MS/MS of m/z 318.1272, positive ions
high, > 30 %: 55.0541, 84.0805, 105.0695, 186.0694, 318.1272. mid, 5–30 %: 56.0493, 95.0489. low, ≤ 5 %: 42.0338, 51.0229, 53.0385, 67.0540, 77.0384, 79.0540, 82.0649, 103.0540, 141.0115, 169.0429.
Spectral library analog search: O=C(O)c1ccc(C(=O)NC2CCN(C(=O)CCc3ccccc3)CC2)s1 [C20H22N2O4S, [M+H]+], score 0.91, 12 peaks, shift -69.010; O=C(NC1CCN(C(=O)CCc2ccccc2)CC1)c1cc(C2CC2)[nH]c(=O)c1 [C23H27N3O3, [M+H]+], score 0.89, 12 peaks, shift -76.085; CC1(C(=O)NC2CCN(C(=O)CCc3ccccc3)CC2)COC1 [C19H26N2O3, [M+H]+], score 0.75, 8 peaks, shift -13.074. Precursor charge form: [M+H]+. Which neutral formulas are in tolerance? C16H19N3O2S (+0.4 ppm), C12H22ClF2NO4 (-2.0 ppm), C11H19F4N3OS (+4.5 ppm); 24 CHNOPSFCl formulas within 5 ppm. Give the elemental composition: C16H19N3O2S. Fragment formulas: 186.0694 C7H12N3OS+; 105.0695 C8H9+; 84.0805 C5H10N+. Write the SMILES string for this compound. Cc1cccc(CC(=O)N2CCC(Oc3nncs3)CC2)c1. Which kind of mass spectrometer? Orbitrap ID-X, MSn scans merged into one pseudo-MS2. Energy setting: stepped or merged NCE 20/30/40/60.
